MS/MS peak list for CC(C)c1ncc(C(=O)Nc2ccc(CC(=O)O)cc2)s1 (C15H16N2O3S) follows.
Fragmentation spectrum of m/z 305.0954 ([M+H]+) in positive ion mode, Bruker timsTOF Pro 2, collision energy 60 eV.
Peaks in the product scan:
83.991 6 C3H2NS+
84.999 4 C3H3NS+
85.011 2
86.007 8 C3H4NS+
106.066 4 C7H8N+
108.045 2
112.022 100 C5H6NS+
113.030 64 C5H7NS+
126.038 10 C6H8NS+
128.054 7 C6H10NS+
CCS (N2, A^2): 167.2
